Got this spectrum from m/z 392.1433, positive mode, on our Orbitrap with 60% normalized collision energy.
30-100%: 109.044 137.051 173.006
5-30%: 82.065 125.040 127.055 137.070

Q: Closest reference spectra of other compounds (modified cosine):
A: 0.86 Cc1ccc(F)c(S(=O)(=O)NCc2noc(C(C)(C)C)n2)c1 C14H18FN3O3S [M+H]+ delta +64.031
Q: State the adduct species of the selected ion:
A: [M+H]+
Q: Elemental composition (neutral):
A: C19H22FN3O3S
Q: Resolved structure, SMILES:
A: Cc1cc(F)ccc1S(=O)(=O)N1CCC(COc2ccc(C3CC3)nn2)C1
